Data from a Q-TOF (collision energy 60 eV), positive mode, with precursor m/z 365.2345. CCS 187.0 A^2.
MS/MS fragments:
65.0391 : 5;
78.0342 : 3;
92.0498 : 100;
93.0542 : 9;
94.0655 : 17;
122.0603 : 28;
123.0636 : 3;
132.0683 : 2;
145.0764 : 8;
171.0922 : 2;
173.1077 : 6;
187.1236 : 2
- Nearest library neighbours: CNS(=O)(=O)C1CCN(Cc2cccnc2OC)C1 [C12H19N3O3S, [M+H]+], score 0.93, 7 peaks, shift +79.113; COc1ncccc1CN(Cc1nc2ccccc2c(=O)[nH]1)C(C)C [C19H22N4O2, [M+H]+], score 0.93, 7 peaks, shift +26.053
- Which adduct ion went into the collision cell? [M+H]+
- Suggest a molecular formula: C22H28N4O
- Determine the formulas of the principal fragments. 122.0603 C7H8NO+; 94.0655 C6H8N+; 92.0498 C6H6N+
- Name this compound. 2-{1-[(2-methoxypyridin-3-yl)methyl]piperidin-3-yl}-1-(propan-2-yl)-1H-1,3-benzodiazole
- Compound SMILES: c1cccc2nc(C3CCCN(Cc4cccnc4OC)C3)n(C(C)C)c12
